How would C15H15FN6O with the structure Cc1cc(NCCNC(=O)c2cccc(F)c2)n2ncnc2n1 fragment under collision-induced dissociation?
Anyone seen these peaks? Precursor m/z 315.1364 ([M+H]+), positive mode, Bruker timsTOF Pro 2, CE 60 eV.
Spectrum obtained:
74.0163:5 75.0237:8 95.0299:100 108.0566:8 109.0516:31 113.0408:3 123.0252:90 150.0785:21 166.0671:6
